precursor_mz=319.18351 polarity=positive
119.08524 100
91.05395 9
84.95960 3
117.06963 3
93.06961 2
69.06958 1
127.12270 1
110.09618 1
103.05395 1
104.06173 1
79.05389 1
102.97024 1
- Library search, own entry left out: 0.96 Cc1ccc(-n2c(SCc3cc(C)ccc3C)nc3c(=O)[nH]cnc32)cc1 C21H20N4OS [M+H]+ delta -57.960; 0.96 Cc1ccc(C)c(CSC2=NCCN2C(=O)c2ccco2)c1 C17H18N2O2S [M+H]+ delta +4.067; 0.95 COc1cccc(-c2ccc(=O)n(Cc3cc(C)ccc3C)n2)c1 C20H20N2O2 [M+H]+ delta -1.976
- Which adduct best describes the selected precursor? [M+H]+
- Mass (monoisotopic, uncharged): 318.1766
- Best-fit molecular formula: C18H26N2OS
- Which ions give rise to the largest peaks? 119.08524 C9H11+, 91.05395 C7H7+
- What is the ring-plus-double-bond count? 7
- Functional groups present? amide, thioether, benzene ring
- SMILES: Cc1cc(C)cc(CSCC(=O)NN=C2CCCCCC2)c1
- Which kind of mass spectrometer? Orbitrap ID-X
- Energy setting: NCE 60
